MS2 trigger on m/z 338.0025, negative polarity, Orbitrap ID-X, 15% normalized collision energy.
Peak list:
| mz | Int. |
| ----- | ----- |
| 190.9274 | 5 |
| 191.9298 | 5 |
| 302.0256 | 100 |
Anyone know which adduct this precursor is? [M+Cl]-
Composition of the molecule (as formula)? C15H11Cl2N3
Name: 6-chloro-N-(4-chlorobenzyl)quinazolin-4-amine
Enter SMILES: Clc1ccc(CNc2ncnc3ccc(Cl)cc23)cc1
